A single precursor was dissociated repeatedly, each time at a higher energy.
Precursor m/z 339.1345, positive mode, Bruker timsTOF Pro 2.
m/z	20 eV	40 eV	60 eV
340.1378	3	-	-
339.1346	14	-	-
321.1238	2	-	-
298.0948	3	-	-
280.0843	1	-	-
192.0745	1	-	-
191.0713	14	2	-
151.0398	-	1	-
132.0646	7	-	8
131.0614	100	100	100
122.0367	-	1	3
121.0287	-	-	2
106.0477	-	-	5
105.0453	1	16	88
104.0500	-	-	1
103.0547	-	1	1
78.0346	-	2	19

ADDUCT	[M+H]+
FRAGMENTS	191.0713 C11H11O3+, 131.0614 C8H7N2+
FORMULA	C19H18N2O4
SMILES	C=CCOc1ccc(C(=O)OCc2cn3ccccc3n2)cc1OC
